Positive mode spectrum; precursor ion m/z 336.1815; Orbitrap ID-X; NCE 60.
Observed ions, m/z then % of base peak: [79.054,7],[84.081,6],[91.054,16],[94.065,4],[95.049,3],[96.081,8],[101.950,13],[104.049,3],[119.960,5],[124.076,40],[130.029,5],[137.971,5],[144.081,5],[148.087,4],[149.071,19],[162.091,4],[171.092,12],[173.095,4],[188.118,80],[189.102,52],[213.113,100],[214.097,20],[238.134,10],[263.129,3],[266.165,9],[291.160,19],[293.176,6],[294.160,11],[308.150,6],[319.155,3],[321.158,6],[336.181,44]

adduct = [M+H]+
neutral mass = 335.1746
precursor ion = C19H22N5O+
fragments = 321.158 C18H19N5O+; 308.150 C17H18N5O+; 188.118 C11H14N3+; 171.092 C11H11N2+; 149.071 C8H9N2O+; 148.087 C8H10N3+; 130.029 C8H4NO+; 91.054 C7H7+
neutral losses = CH3 (a methyl radical) to 321.158; C2H4 (ethylene) to 308.150
diagnostic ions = 91.054 = benzyl/tropylium
formula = C19H21N5O
rdbe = 12
groups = aniline nitrogen; benzene ring; pyrimidine
smiles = CCc1ccc2nc(Nc3nc(=O)c4c([nH]3)CCCC4)nc(C)c2c1
